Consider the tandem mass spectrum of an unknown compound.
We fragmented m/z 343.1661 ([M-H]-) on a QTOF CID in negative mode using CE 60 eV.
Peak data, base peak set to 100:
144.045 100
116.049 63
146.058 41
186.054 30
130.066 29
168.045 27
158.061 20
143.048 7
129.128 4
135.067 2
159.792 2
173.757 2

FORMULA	C19H24N2O4
SMILES	C(CC1CCN(C(=O)CN2C(=O)CCc3ccccc32)CC1)C(=O)O
